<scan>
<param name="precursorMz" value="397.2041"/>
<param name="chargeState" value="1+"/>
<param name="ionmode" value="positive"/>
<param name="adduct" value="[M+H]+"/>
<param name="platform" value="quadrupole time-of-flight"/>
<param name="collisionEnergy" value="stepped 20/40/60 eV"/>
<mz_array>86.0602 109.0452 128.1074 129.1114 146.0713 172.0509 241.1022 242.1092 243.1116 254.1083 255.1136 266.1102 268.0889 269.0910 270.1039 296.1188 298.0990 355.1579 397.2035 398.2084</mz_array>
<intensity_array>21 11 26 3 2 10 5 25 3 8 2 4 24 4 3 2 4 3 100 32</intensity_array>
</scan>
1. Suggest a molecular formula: C22H25FN4O2
2. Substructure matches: amide; tertiary amine; benzene ring; morpholine; imidazole; aryl fluoride
3. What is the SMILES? C(c1nc2cc(NC(=O)C3CN(C(C)C)CCO3)ccc2[nH]1)c1ccccc1F
